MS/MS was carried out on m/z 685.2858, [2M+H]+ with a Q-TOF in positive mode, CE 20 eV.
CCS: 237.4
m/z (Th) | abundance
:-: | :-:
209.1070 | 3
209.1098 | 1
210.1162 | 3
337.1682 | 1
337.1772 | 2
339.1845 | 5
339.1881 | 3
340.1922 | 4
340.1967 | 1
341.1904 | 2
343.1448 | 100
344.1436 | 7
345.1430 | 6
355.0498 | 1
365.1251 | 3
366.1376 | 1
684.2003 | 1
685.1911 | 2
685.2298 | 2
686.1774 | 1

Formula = C19H19FN2O3
Smiles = CN(C(=O)Cc1cccc(O)c1)C1CCN(c2ccccc2F)C1=O
